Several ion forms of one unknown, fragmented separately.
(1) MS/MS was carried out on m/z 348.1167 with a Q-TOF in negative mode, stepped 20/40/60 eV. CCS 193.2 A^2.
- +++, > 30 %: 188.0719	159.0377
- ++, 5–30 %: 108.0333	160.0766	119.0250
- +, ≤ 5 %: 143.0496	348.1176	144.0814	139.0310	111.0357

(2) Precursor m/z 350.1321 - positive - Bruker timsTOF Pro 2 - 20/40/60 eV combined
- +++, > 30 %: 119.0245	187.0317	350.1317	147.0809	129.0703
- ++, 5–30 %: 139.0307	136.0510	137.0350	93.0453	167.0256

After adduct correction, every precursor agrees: 349.1240 from 348.1167 as [M-H]-, 349.1248 from 350.1321 as [M+H]+.
Formula: C17H17F2N3O3. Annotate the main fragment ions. from the [M+H]+ precursor, 187.0317 C7H5F2N2O2+; 147.0809 C10H11O+; 139.0307 C6H4FN2O+; 129.0703 C10H9+; 119.0245 C6H3N2O+. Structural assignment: O=C(Nc1ccc(OC(F)F)nc1)NC1c2ccccc2CCC1O.
